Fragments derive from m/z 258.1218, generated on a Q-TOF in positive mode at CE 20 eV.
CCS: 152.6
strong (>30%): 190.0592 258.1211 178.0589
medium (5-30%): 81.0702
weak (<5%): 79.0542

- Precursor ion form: [M+H-H2O]+
- Based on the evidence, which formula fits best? C12H16F3N3O
- What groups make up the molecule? alcohol, pyrimidine, trifluoromethyl
- Connectivity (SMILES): Cc1cc(C(F)(F)F)nc(NCC2(CO)CCC2)n1
